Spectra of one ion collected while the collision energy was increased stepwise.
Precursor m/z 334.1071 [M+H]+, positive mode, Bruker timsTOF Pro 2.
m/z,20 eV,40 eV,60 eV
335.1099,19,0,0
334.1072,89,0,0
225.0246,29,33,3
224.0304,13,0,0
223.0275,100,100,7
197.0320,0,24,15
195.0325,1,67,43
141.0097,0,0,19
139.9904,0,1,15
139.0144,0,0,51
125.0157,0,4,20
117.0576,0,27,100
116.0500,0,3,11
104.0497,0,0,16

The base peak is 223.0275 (C10H8ClN2O2+) when the collision energy is low and 117.0576 (C8H7N+) when it is high.
- Assign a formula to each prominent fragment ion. 223.0275 C10H8ClN2O2+; 195.0325 C9H8ClN2O+; 125.0157 C7H6Cl+; 117.0576 C8H7N+; 116.0500 C8H6N+; 104.0497 C7H6N+
- Empirical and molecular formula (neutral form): C15H16ClN5O2
- SMILES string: CCn1cc(NC(=O)c2cc(N3CCNC3=O)ccc2Cl)cn1
